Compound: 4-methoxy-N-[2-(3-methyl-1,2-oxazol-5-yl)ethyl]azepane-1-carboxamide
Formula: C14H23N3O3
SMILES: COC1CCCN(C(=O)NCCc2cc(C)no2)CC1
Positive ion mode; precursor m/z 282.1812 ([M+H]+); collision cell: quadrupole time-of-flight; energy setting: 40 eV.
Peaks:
	102.0558:100%
	98.0972:84%
	110.0610:43%
	81.0710:26%
	156.1027:19%
	96.0817:15%
	124.0762:9%
	79.0553:8%
CCS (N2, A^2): 162.3
